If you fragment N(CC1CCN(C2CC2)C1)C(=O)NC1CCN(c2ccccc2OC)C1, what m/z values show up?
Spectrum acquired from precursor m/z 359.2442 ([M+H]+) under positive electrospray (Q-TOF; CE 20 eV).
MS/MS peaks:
<peaks>
141.139 11%
167.119 94%
193.134 58%
219.114 85%
225.136 9%
359.245 100%
</peaks>
Collision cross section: 185.5
